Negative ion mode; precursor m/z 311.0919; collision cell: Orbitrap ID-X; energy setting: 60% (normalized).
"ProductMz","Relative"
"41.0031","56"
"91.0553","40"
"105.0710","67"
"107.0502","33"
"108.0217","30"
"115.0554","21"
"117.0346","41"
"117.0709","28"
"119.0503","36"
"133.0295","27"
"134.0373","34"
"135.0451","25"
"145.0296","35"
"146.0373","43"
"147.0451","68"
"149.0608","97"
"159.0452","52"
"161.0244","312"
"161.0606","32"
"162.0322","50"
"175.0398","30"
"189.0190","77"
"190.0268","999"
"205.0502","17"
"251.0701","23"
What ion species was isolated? [M-H]-. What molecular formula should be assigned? C18H16O5. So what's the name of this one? Puerol B. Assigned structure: COc1ccc(C2=CC(=O)OC2Cc2ccc(O)cc2)c(O)c1.
